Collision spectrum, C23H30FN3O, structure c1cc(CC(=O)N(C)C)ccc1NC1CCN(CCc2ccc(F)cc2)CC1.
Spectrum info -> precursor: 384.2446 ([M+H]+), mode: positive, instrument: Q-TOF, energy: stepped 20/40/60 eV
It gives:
peak_list:
  77.040: 26
  103.055: 206
  123.061: 481  # C8H8F+
  206.135: 999  # C13H17FN+
  384.246: 330  # C23H31FN3O+
CCS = 194.6
